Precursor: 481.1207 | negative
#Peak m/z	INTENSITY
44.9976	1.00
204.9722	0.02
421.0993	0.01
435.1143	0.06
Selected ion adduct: [M+HCOO]-. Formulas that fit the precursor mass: C21H25ClN2O4S (+0.3 ppm), C27H17FN2O3 (+0.4 ppm), C14H24F3N2O8P (+0.6 ppm), C16H23Cl2F5N4 (+1.2 ppm), C17H24ClF2N4O3P (-4.0 ppm); 133 CHNOPSFCl formulas within 5 ppm. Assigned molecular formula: C21H25ClN2O4S. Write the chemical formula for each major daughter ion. 435.1143 C21H24ClN2O4S-. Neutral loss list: CH2O2 (formic acid from the adduct) to 435.1143. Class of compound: Benzenoids / Benzene and substituted derivatives. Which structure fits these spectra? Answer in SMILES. COc1ccc(Cl)cc1S(=O)(=O)N1CCC(C(=O)NCCc2ccccc2)CC1. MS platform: Orbitrap ID-X. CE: 20% (normalized).
